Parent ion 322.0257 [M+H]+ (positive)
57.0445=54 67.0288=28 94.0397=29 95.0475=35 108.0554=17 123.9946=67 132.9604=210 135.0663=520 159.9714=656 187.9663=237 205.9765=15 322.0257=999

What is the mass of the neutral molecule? 321.0184
Write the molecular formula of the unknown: C13H9Cl2N5O
What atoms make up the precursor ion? C13H10Cl2N5O+
Note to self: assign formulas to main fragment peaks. 187.9663 C7H4Cl2NO+, 159.9714 C6H4Cl2N+, 135.0663 C6H7N4+, 123.9946 C6H3ClN+
2D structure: Cc1nnc2ccc(C(=O)Nc3cccc(Cl)c3Cl)nn12
Instrument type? Orbitrap ID-X
CE: NCE 20/45/60 merged
